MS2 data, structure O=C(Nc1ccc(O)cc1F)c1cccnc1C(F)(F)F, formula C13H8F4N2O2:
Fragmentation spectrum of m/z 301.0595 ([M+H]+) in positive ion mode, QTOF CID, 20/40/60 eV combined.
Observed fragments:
(261.0478 100%) = C13H7F2N2O2+|(301.0598 68%) = C13H9F4N2O2+|(96.0245 59%) = C5H3FN+|(281.0539 56%) = C13H8F3N2O2+|(124.0198 16%) = C6H3FNO+|(76.0181 14%) = C5H2N+|(128.0304 9%) = C6H4F2N+|(83.0288 8%) = C5H4F+|(78.0340 8%) = C5H4N+|(185.0518 6%)|(158.0403 4%)|(213.0454 2%) = C12H6FN2O+
Collision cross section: 161.6
